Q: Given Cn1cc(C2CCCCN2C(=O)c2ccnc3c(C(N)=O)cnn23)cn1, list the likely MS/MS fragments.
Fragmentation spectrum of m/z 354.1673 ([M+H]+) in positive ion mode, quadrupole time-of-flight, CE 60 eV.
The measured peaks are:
Peak m/z = 192.1167, 164.1181, 156.0545, 149.1068, 148.0955, 147.0926, 146.0355, 144.0222, 121.0774, 118.0406, 117.0089, 106.0535, 95.0613, 94.0668, 91.0552, 91.0296
rel_int = 4, 3, 5, 4, 3, 3, 100, 4, 8, 32, 3, 3, 20, 3, 2, 9
CCS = 212.3
